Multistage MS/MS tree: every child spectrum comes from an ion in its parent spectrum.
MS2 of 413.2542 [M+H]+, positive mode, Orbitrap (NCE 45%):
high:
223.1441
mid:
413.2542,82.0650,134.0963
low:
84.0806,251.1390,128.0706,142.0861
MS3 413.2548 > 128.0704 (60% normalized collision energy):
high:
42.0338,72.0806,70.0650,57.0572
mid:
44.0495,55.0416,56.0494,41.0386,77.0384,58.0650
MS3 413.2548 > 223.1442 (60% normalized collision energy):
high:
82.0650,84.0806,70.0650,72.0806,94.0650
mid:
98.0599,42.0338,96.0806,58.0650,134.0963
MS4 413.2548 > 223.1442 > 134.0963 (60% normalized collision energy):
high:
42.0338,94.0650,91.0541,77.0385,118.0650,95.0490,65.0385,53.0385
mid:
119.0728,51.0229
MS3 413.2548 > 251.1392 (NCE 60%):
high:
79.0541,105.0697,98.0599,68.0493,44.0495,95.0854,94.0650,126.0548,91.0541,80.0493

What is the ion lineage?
C23H33N4O3+ -(C17H23N3O)-> C6H10NO2+
C23H33N4O3+ -(C11H14N2O)-> C12H19N2O2+ -(C3H7NO2)-> C9H12N+
C23H33N4O3+ -(C10H14N2)-> C13H19N2O3+
Formula	C23H32N4O3
Smiles	CN1CC2(CC3CCC(C2)N3CC(=O)N2CCN(c3ccccc3)CC2)OCC1=O
